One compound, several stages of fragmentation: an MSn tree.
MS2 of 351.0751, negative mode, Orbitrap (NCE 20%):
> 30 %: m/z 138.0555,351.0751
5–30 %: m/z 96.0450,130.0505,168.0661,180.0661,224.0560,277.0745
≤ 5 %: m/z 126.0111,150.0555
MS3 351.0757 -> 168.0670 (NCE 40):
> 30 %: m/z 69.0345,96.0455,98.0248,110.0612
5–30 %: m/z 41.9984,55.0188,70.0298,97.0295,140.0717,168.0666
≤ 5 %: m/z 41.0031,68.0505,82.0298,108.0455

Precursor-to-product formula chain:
C16H16ClN2O5- -(C8H6ClNO2)-> C8H10NO3-
adduct: [M-H]-
formula: C16H17ClN2O5
smiles: O=C(NC1(C(=O)O)CCOC1)C1CC(=O)N(c2ccccc2Cl)C1
